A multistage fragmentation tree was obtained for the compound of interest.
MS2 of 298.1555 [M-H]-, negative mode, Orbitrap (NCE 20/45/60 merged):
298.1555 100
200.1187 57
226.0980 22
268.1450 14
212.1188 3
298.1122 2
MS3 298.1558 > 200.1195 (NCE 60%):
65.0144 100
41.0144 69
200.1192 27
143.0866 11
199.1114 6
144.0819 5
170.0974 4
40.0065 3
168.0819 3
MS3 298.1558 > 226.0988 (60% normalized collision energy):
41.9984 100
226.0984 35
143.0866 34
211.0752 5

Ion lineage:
C17H20N3O2- -(C5H6O2)-> C12H14N3-
C17H20N3O2- -(C4H8O)-> C13H12N3O-
1. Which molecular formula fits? C17H21N3O2
2. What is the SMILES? Cc1cc(C)c(-c2cc(NC(=O)C3CCOC3)n[nH]2)cc1C
